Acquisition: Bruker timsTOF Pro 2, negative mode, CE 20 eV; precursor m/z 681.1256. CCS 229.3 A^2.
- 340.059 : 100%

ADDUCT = [2M-H]-
NEUTRAL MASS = 341.0657
FORMULA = C11H14F3N3O4S
RDBE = 5
